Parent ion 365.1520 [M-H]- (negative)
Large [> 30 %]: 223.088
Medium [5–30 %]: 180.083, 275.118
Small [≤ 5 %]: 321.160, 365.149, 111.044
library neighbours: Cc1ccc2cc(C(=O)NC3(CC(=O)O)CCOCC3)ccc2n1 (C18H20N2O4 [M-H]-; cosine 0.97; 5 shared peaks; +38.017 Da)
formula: C18H23FN2O5
fragments: 321.160 C17H22FN2O3-; 180.083 C10H11FNO-
smiles: O=C(O)CC1(NC(=O)c2ccc(N3CCOCC3)c(F)c2)CCOCC1
name: 2-{4-[3-fluoro-4-(morpholin-4-yl)benzamido]oxan-4-yl}acetic acid
instrument: Bruker timsTOF Pro 2
collision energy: 40 eV
ccs: 207.1
